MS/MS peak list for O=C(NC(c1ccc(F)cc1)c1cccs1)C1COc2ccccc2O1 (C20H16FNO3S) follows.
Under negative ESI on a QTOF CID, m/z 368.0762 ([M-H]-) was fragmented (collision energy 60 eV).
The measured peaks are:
Big peaks (over 30%)	109.030
Mid-size peaks (5 to 30%)	93.034 / 108.021
CCS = 188.0
